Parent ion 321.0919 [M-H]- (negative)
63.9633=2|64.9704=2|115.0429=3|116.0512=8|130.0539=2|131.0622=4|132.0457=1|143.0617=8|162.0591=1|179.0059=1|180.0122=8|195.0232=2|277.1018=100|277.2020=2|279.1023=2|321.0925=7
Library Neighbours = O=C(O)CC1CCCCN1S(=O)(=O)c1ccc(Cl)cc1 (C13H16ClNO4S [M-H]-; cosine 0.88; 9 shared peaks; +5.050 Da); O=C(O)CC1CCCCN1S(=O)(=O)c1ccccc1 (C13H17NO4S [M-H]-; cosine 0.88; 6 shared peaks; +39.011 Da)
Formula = C15H18N2O4S
Precursor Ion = C15H17N2O4S-
Smiles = N#CCc1cccc(S(=O)(=O)N2CCCCC2CC(=O)O)c1
Name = 2-{1-[3-(cyanomethyl)benzenesulfonyl]piperidin-2-yl}acetic acid
Instrument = Bruker timsTOF Pro 2
Collision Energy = stepped 20/40/60 eV
Ccs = 168.9
